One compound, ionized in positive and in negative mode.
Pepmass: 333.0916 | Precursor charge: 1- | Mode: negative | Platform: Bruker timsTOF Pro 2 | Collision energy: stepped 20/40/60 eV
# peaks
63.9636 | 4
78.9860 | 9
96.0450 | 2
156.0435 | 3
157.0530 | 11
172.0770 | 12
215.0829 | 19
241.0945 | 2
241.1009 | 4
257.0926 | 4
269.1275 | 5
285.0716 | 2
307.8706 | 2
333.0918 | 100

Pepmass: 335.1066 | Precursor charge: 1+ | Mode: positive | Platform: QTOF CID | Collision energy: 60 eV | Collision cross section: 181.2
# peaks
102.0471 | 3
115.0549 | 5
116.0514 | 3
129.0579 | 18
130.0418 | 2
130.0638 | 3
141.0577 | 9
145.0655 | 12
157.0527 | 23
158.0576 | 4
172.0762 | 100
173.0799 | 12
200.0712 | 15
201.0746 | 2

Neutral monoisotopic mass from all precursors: 334.0989 from 333.0916 as [M-H]-, 334.0993 from 335.1066 as [M+H]+.
Question: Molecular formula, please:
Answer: C16H18N2O4S
Question: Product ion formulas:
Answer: from the [M+H]+ precursor, 200.0712 C12H10NO2+; 172.0762 C11H10NO+; 129.0579 C9H7N+
Question: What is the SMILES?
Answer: O(C)c1ccc2cc(C(=O)NC3CCS(=O)(=O)C3)c(C)nc2c1
